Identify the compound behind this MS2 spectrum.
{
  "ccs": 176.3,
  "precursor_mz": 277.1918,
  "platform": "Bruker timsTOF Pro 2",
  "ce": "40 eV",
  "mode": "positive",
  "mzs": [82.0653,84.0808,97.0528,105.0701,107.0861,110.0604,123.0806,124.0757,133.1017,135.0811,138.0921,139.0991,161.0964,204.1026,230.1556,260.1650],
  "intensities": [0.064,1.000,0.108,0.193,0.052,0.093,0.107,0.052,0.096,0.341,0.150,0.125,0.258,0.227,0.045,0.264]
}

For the [M+H]+ case the neutral comes to 277.1918 - 1.0073 = 276.1845 Da.
10 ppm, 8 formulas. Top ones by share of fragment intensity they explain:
C9H24N8S +0.2 ppm, 60%
C16H24N2O2 +2.7 ppm, 100%
C11H25ClN6 +5.8 ppm, 68%
C9H21FN8O +8.3 ppm, 82%
Under C16H24N2O2, m/z 230.1556 reads as C15H20NO+; under C9H21FN8O it has no valid formula.
The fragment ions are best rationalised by C16H24N2O2 (delta +2.7 ppm, RDBE 6).
Fragment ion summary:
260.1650 C16H22NO2+, loss of ammonia (H3N)
204.1026 C12H14NO2+, loss of C4H11N
161.0964 C11H13O+, loss of C5H12N2O
139.0991 C8H13NO+, loss of C8H12NO
138.0921 C8H12NO+, loss of C8H13NO
135.0811 C9H11O+, loss of C7H14N2O
105.0701 C8H9+, loss of C8H16N2O2
97.0528 C5H7NO+, loss of C11H18NO
84.0808 C5H10N+, loss of C11H15NO2; tetrahydropyridinium (piperidine type)
Give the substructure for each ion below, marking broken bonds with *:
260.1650 *CCC(=O)N1CCC(Oc2ccc(C)c(C)c2)CC1
139.0991 *CCC(=O)N1CCC(*)CC1
138.0921 *CCC(=O)N1CCC(*)CC1
135.0811 *C(*)Oc1ccc(C)c(C)c1
This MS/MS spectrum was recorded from Cc1ccc(OC2CCN(C(=O)CCN)CC2)cc1C, which has the formula C16H24N2O2.
